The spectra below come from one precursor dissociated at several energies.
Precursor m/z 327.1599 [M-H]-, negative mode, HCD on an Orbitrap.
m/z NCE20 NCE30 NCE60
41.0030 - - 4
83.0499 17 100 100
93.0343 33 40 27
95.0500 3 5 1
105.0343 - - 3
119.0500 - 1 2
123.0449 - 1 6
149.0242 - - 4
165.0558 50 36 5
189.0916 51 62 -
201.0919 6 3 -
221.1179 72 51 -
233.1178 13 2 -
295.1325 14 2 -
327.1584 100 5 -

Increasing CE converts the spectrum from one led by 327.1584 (C20H23O4-) to one led by 83.0499 (C5H7O-).
Fragments	295.1325 C19H19O3-, 233.1178 C14H17O3-, 221.1179 C13H17O3-, 189.0916 C12H13O2-, 93.0343 C6H5O-, 83.0499 C5H7O-
Formula	C20H24O4
Smiles	COC(CCc1ccc(O)cc1)CC(=O)CCc1ccc(O)cc1
